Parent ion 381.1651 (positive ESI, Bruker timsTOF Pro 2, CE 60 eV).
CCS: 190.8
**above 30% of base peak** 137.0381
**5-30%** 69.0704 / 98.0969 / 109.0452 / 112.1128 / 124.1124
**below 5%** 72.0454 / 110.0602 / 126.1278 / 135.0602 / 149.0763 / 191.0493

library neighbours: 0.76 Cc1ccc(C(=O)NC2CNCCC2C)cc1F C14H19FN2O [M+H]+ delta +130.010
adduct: [M+H]+
candidate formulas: C19H25FN2O3S (+2.2 ppm), C19H20N6O3 (-4.9 ppm), C24H25ClO2 (+9.2 ppm); 103 CHNOPSFCl formulas within 10 ppm
formula: C19H25FN2O3S
precursor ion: C19H26FN2O3S+
fragments: 137.0381 C3H9N2O2S+; 98.0969 C6H12N+; 69.0704 C5H9+
smiles: C1C(S(=O)(=O)NC2CCCC2)CN1C(=O)C1CCC1c1ccc(F)cc1
